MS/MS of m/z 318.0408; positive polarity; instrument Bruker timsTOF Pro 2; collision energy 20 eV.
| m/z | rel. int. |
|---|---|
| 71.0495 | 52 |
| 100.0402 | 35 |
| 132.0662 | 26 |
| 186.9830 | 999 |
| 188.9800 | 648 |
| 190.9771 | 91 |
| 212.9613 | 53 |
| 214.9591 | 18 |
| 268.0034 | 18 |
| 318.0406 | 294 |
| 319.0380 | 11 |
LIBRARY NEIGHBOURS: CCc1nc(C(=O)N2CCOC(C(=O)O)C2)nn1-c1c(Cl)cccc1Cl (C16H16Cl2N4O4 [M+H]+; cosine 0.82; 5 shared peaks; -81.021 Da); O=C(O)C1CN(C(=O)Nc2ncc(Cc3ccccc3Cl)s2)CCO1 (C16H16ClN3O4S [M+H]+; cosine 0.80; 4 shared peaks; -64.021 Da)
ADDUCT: [M+H]+
CANDIDATE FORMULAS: C12H13Cl2N3O3 (+0.4 ppm), C13H8ClN5O3 (+6.2 ppm), C8H13F2N3O4S2 (+6.2 ppm), C11H4FN7O4 (+8.3 ppm), C14H9FN3O3P (-9.6 ppm); 69 CHNOPSFCl formulas within 10 ppm
FORMULA: C12H13Cl2N3O3
FRAGMENTS: 212.9613 C8H3Cl2N2O+, 186.9830 C7H5Cl2N2+, 71.0495 C4H7O+
GROUPS: alcohol; methoxy; benzene ring; aryl chloride
SMILES: COCC(O)CNc1nc(-c2cc(Cl)cc(Cl)c2)no1
